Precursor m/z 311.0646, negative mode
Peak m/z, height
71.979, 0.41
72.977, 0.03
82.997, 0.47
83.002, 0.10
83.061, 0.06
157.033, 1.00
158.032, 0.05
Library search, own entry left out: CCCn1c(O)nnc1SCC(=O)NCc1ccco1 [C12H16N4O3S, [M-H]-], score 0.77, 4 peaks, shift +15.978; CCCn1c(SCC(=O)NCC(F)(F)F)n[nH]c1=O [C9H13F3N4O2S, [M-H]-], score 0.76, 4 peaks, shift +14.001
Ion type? [M-H]-
So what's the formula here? C12H16N4O2S2
Please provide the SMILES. CCCn1c(O)nnc1SCC(=O)NCc1cccs1
Instrument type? Bruker timsTOF Pro 2
CE: 60 eV
CCS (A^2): 173.7
